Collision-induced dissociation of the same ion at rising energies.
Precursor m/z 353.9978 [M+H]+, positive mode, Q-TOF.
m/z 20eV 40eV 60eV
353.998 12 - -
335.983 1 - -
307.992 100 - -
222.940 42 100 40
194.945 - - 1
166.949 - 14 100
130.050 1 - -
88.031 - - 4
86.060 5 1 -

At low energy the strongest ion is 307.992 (C13H11BrNO3+), but at high energy 166.949 (C7H4Br+) outgrows it.
formula: C14H12BrNO5
smiles: O=C(O)C1COCCN1C(=O)c1cc2cccc(Br)c2o1
name: 4-(7-bromo-1-benzofuran-2-carbonyl)morpholine-3-carboxylic acid
